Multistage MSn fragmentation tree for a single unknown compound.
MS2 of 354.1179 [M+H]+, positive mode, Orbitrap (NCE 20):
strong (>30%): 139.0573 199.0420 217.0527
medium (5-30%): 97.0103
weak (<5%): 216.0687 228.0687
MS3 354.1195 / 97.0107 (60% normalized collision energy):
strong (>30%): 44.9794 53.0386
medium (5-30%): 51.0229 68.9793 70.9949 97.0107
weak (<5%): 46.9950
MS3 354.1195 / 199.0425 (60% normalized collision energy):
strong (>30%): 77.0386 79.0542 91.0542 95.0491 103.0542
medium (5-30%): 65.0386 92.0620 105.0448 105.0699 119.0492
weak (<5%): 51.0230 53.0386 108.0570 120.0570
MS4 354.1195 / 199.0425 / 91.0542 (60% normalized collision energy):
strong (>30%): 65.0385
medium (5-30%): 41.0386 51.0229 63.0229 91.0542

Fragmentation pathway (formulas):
C17H24NO3S2+, minus C8H13NS gives C9H11O3S+, minus C2H4O3S gives C7H7+
Formula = C17H23NO3S2
Smiles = N(CC(C)(C)c1ccsc1)S(=O)(=O)c1cc(C)c(C)cc1OC
